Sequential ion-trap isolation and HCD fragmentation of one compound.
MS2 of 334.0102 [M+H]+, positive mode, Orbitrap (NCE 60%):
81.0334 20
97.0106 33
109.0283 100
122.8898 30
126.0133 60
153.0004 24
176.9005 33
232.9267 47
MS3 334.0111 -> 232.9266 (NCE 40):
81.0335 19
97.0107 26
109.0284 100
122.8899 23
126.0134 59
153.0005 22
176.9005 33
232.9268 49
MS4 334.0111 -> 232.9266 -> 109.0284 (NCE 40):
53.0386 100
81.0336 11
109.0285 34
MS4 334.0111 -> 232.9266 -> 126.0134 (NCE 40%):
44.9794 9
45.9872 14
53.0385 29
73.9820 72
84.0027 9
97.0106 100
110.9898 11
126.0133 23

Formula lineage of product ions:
C12H17BrNO3S+ -(C5H11NO)-> C7H6BrO2S+ -(CBrO)-> C6H6OS+
{"formula": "C12H16BrNO3S", "smiles": "Brc1sc(CNCC2CCOC2)c2c1OCCO2"}
